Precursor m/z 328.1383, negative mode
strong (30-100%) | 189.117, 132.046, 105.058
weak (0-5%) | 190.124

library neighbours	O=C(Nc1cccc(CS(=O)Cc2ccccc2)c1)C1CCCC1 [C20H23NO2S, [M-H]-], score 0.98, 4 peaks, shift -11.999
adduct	[M-H]-
formula	C19H23NO2S
precursor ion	C19H22NO2S-
rdbe	9
smiles	CCC(C)C(=O)Nc1cccc(CS(=O)Cc2ccccc2)c1
name	2-methyl-N-[3-(phenylmethanesulfinylmethyl)phenyl]butanamide
instrument	Bruker timsTOF Pro 2
collision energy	60 eV
ccs	181.6
